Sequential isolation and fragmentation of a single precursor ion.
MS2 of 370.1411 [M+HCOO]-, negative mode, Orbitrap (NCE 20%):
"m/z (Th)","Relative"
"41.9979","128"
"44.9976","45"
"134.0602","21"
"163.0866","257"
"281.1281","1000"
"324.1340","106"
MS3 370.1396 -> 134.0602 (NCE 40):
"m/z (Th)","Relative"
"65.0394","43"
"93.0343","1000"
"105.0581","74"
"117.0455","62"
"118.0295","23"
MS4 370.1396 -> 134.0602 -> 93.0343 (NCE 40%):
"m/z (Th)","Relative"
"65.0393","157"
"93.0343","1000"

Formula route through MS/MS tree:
C19H20N3O5- -(C11H12N2O4)-> C8H8NO- -(C2H3N)-> C6H5O-
{"formula": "C18H19N3O3", "smiles": "CN(C)C(=O)c1cccc(NC(=O)NC2COc3ccccc32)c1"}
